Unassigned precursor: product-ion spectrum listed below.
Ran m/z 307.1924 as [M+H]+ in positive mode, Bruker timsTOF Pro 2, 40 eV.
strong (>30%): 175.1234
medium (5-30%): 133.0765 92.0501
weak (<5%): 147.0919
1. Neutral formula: C19H22N4
2. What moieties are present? tertiary amine, benzene ring, pyridine, piperidine, imidazole
3. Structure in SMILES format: Cn1c(C2CCCCN2Cc2ccncc2)nc2ccccc21
